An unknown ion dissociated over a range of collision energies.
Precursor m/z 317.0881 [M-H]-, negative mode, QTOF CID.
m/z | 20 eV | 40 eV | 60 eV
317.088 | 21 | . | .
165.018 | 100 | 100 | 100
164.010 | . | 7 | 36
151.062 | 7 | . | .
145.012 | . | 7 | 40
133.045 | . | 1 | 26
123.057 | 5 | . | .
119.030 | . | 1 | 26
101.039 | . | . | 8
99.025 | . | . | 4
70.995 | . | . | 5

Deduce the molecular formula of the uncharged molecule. C15H15FN4OS. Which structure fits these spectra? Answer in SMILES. c1ccc2sc(C(=O)NCCCn3ccnn3)c(C)c2c1F.
